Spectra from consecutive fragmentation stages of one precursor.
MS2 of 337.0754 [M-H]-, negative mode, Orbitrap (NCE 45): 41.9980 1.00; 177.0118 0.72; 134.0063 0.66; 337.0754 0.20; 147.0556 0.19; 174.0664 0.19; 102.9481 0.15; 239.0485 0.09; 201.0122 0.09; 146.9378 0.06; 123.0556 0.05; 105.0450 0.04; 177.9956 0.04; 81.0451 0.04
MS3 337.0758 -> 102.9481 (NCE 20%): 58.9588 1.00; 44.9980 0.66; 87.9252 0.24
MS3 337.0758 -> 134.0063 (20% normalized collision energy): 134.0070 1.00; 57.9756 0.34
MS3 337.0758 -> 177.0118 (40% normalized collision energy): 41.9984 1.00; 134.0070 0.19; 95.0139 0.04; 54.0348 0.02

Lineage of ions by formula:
C17H13N4O2S- -(C10H9N3O2)-> C7H4NS-
C17H13N4O2S- -(C9H8N2O)-> C8H5N2OS-
Question: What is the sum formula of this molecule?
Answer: C17H14N4O2S
Question: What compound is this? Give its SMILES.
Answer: Cn1nccc1-c1ccc(CNC(=O)c2ccc3ncsc3c2)o1
